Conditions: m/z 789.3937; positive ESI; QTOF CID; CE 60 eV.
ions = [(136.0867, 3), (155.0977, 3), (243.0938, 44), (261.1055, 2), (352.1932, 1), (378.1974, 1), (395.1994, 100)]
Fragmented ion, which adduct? [2M+H]+. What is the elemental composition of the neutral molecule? C21H23FN6O. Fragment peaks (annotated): 395.1994 C21H24FN6O+. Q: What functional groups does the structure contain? amide, benzene ring, pyrazole, aryl fluoride. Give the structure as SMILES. Cc1nnc2n1CC(NC(=O)c1nn(-c3cccc(F)c3)c3c1CCCC3)CC2.
